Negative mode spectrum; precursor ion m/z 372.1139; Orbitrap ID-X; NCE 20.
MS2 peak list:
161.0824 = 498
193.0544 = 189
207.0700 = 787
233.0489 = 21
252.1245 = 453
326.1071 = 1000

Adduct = [M+HCOO]-
Formula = C16H17N5OS
Smiles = n1nc2ccc(SCC(=O)Nc3ccccc3)nn2c1C(C)C
